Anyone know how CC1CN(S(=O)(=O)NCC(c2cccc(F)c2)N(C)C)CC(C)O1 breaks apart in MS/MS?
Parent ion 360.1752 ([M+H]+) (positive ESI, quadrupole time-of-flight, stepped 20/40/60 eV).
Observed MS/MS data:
**DOMINANT [> 30 %]** 245.076 [C10H14FN2O2S+] / 109.045 [C7H6F+]
**INTERMEDIATE [5–30 %]** 360.176 [C16H27FN3O3S+] / 247.072 / 152.087 [C9H11FN+] / 136.056 [C8H7FN+] / 116.107 [C6H14NO+] / 108.012 [C2H6NO2S+]
**MINOR [≤ 5 %]** 200.018 [C8H7FNO2S+] / 181.114 [C10H14FN2+] / 112.076 [C6H10NO+] / 98.097 [C6H12N+] / 83.029
Ion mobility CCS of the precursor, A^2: 184.8
